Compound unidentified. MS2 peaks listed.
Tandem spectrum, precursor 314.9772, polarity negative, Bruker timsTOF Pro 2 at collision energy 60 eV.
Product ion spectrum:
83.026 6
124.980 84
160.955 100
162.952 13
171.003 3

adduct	[M-H]-
formula	C12H10Cl2N2O2S
smiles	CC(=O)Nc1nc(COc2cccc(Cl)c2Cl)cs1
name	N-{4-[(2,3-dichlorophenoxy)methyl]-1,3-thiazol-2-yl}acetamide
